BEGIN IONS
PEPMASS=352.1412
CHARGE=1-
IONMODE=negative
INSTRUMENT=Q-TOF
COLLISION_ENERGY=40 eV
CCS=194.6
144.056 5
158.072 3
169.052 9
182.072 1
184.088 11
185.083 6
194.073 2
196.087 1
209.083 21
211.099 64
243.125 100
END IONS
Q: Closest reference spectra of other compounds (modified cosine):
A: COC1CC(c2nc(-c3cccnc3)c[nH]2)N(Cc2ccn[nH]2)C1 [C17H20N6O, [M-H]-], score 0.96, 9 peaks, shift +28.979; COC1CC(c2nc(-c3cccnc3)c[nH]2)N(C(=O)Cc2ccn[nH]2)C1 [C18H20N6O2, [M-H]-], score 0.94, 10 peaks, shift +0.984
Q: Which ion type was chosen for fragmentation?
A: [M-H]-
Q: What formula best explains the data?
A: C18H19N5O3
Q: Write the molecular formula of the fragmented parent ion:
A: C18H18N5O3-
Q: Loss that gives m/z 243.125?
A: C5H3NO2
Q: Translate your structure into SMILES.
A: [nH]1cc(-c2cccnc2)nc1C1CC(OC)CN1C(=O)Cc1ccon1
